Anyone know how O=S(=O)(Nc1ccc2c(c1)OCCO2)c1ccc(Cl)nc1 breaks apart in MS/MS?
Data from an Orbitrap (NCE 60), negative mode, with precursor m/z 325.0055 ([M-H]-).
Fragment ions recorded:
Peak: 175.9569 / 100
Peak: 268.9781 / 77
Peak: 111.9953 / 65
Peak: 205.0163 / 54
Peak: 178.0057 / 29
Peak: 296.9732 / 29
Peak: 206.0004 / 18
Peak: 163.0058 / 16
Peak: 151.9901 / 12
Peak: 177.0215 / 8
Peak: 240.9833 / 6
Peak: 41.0027 / 5
Peak: 169.0405 / 4
